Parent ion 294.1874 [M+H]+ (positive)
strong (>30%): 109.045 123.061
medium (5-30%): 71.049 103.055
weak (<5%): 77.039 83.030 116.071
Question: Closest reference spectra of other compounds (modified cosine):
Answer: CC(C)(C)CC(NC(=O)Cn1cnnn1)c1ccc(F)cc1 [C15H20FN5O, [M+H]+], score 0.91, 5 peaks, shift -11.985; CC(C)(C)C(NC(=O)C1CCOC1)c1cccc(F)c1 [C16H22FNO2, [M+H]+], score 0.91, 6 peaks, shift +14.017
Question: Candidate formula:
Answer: C17H24FNO2
Question: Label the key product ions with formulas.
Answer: 123.061 C8H8F+, 109.045 C7H6F+, 71.049 C4H7O+
Question: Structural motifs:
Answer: amide, benzene ring, aryl fluoride
Question: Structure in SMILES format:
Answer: CC(C)(C)CC(NC(=O)C1CCCO1)c1ccc(F)cc1
Question: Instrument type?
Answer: Bruker timsTOF Pro 2
Question: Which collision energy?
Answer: 40 eV
Question: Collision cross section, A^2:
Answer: 171.4
